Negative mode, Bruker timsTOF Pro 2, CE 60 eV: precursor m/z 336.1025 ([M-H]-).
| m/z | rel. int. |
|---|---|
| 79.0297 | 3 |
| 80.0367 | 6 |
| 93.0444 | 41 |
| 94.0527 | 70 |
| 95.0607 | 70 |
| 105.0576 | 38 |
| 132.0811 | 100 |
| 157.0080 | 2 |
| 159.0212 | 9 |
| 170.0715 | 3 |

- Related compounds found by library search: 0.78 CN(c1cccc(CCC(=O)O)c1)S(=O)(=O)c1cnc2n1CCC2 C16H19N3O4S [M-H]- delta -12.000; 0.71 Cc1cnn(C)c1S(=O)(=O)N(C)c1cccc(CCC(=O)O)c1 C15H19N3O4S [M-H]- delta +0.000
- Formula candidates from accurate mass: C15H19N3O4S (+0.4 ppm), C20H16FNO3 (-4.9 ppm), C17H20ClNO4 (+5.0 ppm); 67 CHNOPSFCl formulas within 10 ppm
- What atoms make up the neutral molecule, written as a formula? C15H19N3O4S
- Report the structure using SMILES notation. Cc1c(S(=O)(=O)N(C)c2cccc(CCC(=O)O)c2)cnn1C
- What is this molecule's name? 3-[3-(N-methyl-1,5-dimethyl-1H-pyrazole-4-sulfonamido)phenyl]propanoic acid
